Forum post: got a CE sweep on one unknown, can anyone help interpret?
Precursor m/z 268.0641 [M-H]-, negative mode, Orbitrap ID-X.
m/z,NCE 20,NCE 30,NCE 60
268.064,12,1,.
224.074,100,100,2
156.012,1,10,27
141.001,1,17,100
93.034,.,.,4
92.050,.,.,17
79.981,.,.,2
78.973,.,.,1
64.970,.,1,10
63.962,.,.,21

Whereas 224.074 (C11H14NO2S-) is the most intense fragment under gentle conditions, 141.001 (C6H5O2S-) prevails under harsh ones.
{"fragments": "224.074 C11H14NO2S-; 156.012 C6H6NO2S-; 141.001 C6H5O2S-; 92.050 C6H6N-; 64.970 HO2S-; 63.962 O2S-", "formula": "C12H15NO4S", "name": "1-(phenylsulfonyl)piperidine-3-carboxylic acid", "smiles": "c1ccc(S(=O)(=O)N2CCCC(C(=O)O)C2)cc1"}
